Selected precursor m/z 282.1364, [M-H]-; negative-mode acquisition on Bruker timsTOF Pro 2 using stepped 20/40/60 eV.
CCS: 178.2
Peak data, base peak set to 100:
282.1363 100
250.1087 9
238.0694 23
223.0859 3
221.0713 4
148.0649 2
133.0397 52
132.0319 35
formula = C15H17N5O
fragments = 250.1087 C14H12N5-, 132.0319 C5H2N5-
neutral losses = CH4O (methanol) to 250.1087
name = N-[1-(2-methoxyphenyl)propyl]-7H-purin-6-amine
smiles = CCC(Nc1ncnc2nc[nH]c12)c1ccccc1OC
